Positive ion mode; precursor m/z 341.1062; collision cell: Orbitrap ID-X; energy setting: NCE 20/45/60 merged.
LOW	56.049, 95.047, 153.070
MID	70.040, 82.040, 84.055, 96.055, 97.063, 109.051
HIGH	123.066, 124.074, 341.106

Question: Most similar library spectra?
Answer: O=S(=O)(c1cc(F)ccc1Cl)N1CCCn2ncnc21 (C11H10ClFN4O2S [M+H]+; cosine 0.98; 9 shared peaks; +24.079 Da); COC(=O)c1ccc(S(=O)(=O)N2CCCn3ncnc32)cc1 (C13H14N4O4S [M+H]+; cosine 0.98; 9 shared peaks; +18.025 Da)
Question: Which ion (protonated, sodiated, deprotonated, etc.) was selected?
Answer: [M+H]+
Question: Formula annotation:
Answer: C17H16N4O2S
Question: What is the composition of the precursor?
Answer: C17H17N4O2S+
Question: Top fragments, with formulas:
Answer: 124.074 C5H8N4+; 123.066 C5H7N4+; 109.051 C4H5N4+; 97.063 C4H7N3+; 96.055 C4H6N3+
Question: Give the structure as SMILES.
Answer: O=S(=O)(c1cccc(-c2ccccc2)c1)N1CCCn2ncnc21
